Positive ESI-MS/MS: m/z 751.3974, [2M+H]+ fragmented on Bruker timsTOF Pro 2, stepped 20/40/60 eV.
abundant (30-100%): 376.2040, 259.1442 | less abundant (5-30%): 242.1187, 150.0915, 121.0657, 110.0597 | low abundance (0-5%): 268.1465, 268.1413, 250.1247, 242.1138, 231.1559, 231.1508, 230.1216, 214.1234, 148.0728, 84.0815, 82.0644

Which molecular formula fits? C23H25N3O2
Major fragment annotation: 259.1442 C15H19N2O2+, 121.0657 C8H9O+, 110.0597 C6H8NO+
Annotated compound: N-[2-(1H-indol-3-yl)-2-(4-methoxyphenyl)ethyl]-2-azabicyclo[2.1.1]hexane-1-carboxamide
Tentative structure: c1cccc2c(C(CNC(=O)C34CC(CN3)C4)c3ccc(OC)cc3)c[nH]c12
